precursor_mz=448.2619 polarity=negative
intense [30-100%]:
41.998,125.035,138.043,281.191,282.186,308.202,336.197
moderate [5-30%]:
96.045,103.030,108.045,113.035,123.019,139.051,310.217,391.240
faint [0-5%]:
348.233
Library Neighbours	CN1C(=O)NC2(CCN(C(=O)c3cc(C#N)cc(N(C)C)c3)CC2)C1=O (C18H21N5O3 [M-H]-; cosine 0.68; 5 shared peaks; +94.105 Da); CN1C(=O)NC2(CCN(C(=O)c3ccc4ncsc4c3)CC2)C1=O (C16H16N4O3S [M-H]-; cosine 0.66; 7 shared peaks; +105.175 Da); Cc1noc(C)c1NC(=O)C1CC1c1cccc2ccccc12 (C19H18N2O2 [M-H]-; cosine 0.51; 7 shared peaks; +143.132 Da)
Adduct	[M-H]-
Candidate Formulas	C25H40NO4P (-0.7 ppm), C20H35N9OS (+1.4 ppm), C27H35N3O3 (+3.0 ppm), C27H35F4N (-3.1 ppm); 39 CHNOPSFCl formulas within 5 ppm
Formula	C27H35N3O3
Smiles	C1C2CC3(C(=O)N4CCC5(CC4)NC(=O)N(C)C5=O)CC1CC(c1ccc(C)c(C)c1)(C2)C3
Instrument	Orbitrap ID-X
Collision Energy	NCE 60%
